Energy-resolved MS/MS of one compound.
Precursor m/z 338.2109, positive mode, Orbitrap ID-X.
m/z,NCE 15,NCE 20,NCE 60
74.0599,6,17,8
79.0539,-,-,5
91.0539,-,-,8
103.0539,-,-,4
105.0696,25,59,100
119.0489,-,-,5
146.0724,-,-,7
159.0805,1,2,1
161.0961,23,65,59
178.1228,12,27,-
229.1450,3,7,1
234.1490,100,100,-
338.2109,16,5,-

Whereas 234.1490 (C14H20NO2+) is the most intense fragment under gentle conditions, 105.0696 (C8H9+) prevails under harsh ones.
Q: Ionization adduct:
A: [M+H]+
Q: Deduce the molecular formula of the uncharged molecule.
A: C22H27NO2
Q: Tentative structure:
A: C1c2cccc(OC)c2CCC1N(C(=O)CC)C(C)c1ccccc1
